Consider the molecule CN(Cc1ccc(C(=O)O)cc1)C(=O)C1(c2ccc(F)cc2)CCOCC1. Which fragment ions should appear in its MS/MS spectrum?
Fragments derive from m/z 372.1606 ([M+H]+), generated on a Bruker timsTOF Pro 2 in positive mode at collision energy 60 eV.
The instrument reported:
109.0452 | 100.0%
121.0452 | 71.6%
107.0494 | 35.6%
149.0764 | 31.6%
123.0606 | 22.5%
135.0608 | 18.9%
103.0547 | 14.5%
146.0531 | 14.2%
135.0446 | 13.5%
77.0385 | 13.1%
101.0388 | 10.6%
134.0529 | 7.3%
115.0543 | 7.3%
129.0701 | 6.8%
133.0448 | 6.0%
105.0343 | 3.4%
Collision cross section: 186.2
